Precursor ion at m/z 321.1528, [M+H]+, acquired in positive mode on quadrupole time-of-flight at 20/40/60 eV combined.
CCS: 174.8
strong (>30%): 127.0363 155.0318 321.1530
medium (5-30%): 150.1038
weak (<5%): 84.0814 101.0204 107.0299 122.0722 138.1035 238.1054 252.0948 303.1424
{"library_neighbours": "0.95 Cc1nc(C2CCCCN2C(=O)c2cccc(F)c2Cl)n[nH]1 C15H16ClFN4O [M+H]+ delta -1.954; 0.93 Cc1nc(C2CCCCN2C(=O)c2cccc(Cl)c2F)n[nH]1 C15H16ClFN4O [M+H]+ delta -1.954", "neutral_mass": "320.1449", "candidate_formulas": "C16H18F2N4O (+2.0 ppm), C17H27Cl2F (-5.8 ppm), C11H21FN6O2S (+7.7 ppm); 36 CHNOPSFCl formulas within 10 ppm", "formula": "C16H18F2N4O", "fragments": "155.0318 C8H5F2O+; 127.0363 C7H5F2+", "smiles": "Cc1nc(C2CCCCN2C(=O)c2cc(F)c(C)cc2F)n[nH]1"}
